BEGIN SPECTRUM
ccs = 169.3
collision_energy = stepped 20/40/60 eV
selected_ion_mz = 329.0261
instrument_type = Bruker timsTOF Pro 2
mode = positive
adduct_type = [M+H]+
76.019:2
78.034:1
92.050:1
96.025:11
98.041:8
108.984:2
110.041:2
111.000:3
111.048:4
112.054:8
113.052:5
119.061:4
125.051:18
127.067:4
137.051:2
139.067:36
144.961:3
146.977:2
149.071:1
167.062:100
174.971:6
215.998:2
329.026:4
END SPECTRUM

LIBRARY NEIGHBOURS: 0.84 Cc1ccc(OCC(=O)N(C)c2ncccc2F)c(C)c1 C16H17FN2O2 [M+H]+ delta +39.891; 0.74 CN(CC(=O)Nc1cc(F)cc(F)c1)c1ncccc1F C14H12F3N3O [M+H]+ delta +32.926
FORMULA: C14H11Cl2FN2O2
SMILES: c1(Cl)ccc(OCC(=O)N(C)c2ncccc2F)c(Cl)c1
